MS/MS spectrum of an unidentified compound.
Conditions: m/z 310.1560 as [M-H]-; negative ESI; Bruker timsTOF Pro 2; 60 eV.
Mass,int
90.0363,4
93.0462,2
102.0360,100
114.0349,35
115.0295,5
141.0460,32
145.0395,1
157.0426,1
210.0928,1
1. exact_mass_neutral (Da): 311.1634
2. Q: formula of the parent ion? C18H20N3O2-
3. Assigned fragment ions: 141.0460 C9H5N2-, 114.0349 C8H4N-, 102.0360 C7H4N-
4. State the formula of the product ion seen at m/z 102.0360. C7H4N-
5. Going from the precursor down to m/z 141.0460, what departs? C9H15NO2
6. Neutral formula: C18H21N3O2
7. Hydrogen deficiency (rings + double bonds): 10
8. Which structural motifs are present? amide, nitrile, benzene ring
9. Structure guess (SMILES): N#Cc1ccc(C(=O)NCC(=O)N(C2CCCC2)C2CC2)cc1
10. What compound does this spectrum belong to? 2-[(4-cyanophenyl)formamido]-N-cyclopentyl-N-cyclopropylacetamide
